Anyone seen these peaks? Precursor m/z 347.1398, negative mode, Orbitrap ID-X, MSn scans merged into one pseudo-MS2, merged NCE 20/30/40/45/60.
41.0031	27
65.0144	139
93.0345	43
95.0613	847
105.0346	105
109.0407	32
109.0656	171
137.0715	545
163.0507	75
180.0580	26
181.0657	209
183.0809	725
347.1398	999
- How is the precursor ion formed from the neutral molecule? [M-H]-
- Calculate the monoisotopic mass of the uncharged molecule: 348.1474
- Formulas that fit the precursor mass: C11H18F2N8O3 (+0.2 ppm), C18H24ClF3O (+0.9 ppm), C21H20N2O3 (-0.9 ppm), C17H24F3O2P (+1.4 ppm), C14H25FN4OS2 (+4.9 ppm); 31 CHNOPSFCl formulas within 5 ppm
- Elemental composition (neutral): C21H20N2O3
- Structure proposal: CC(=NNC(=O)C(O)(c1ccccc1)c1ccccc1)c1ccc(C)o1
